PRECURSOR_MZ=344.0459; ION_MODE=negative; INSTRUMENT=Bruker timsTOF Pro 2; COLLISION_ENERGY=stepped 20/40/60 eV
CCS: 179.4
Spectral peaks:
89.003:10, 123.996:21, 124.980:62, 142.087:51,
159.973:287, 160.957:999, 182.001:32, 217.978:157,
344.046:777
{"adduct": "[M-H]-", "formula": "C15H17Cl2NO4", "groups": "carboxylic acid, amide, benzene ring, aryl chloride", "smiles": "c1(OCC(=O)NCC2(C(=O)O)CCCC2)ccc(Cl)cc1Cl"}
